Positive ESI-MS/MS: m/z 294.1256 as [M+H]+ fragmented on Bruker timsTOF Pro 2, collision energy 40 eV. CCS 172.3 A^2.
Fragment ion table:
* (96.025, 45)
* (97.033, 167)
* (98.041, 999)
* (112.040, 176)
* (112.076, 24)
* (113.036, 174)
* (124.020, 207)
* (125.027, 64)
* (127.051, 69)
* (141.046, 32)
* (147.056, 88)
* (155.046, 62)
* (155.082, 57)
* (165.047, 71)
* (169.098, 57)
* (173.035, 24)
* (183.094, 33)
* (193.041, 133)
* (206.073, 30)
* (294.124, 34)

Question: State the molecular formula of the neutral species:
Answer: C14H16FN3O3
Question: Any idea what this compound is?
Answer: 3-fluoro-N-(1-methyl-2,5-dioxopyrrolidin-3-yl)-N-propylpyridine-4-carboxamide
Question: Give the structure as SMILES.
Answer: CCCN(C(=O)c1ccncc1F)C1CC(=O)N(C)C1=O
